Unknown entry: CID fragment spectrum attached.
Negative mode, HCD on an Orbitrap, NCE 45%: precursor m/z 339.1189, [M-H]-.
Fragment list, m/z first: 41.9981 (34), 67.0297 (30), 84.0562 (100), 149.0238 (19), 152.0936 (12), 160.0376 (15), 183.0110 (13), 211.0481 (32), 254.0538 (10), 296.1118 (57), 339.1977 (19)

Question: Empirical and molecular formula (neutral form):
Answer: C14H15F3N6O
Question: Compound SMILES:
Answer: NCCNc1ncc(C(N)=O)c(Nc2cccc(C(F)(F)F)c2)n1
Question: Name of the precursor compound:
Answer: Syk Inhibitor II
